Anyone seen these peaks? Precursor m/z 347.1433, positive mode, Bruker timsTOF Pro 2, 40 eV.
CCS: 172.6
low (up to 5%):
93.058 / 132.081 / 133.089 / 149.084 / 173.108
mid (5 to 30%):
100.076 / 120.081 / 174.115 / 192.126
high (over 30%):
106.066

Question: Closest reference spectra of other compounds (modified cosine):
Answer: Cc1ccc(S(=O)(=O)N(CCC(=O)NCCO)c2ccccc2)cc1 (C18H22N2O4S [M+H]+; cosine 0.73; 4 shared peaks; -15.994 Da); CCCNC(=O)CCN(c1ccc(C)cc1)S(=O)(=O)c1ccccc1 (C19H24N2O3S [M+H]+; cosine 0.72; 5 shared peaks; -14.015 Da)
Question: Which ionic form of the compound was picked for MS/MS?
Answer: [M+H]+
Question: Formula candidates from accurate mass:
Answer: C26H18O (+0.7 ppm), C18H22N2O3S (+2.6 ppm), C10H18N8O6 (+3.2 ppm), C12H23N6O2PS (+5.6 ppm); 79 CHNOPSFCl formulas within 10 ppm
Question: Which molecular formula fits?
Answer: C18H22N2O3S
Question: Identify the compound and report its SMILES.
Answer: CC(=O)NCCCN(c1ccccc1)S(=O)(=O)c1cccc(C)c1
